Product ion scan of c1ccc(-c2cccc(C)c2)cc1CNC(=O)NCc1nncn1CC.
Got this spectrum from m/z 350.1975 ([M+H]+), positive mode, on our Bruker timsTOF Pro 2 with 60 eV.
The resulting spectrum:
Large [>30%]: [70.0401,82.0400,98.0715,110.0717,165.0706,166.0777]
Medium [5-30%]: [127.0984,153.0766,179.0854,181.1018]
Small [<5%]: [83.0604,125.0458,141.0704,178.0778]
